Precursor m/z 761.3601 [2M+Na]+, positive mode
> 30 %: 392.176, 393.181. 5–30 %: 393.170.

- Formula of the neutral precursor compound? C21H24FN3O2
- Instrument: Bruker timsTOF Pro 2
- Which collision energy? 20 eV
- CCS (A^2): 265.4
